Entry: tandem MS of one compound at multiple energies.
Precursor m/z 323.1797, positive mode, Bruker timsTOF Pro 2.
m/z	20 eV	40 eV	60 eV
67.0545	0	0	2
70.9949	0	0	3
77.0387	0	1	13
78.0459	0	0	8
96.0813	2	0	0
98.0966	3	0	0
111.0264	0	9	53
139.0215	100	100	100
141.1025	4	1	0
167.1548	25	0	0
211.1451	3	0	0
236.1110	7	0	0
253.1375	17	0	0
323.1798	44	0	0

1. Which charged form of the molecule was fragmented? [M+H]+
2. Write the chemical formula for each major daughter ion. 253.1375 C13H21N2OS+, 167.1548 C10H19N2+, 139.0215 C7H7OS+, 111.0264 C6H7S+, 77.0387 C6H5+
3. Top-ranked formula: C17H26N2O2S
4. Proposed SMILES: CCCC(=O)NCC1CCCN(C(=O)c2cc(C)sc2C)C1
